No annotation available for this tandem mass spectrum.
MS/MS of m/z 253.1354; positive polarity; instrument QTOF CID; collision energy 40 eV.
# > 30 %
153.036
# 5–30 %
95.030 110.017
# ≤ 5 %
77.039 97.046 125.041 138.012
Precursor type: [M+H]+. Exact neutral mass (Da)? 252.1274. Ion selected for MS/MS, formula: C13H18FN2O2+. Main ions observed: 153.036 C8H6FO2+, 110.017 C6H3FO+, 95.030 C6H4F+. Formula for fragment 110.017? C6H3FO+. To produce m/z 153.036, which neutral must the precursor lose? C5H12N2. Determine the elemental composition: C13H17FN2O2. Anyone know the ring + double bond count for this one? 6. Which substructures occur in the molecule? amide, methoxy, secondary amine, benzene ring, piperazine, aryl fluoride. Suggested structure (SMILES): N1(C(=O)c2ccc(OC)cc2F)CCNC(C)C1. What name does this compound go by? 1-(2-fluoro-4-methoxybenzoyl)-3-methylpiperazine.
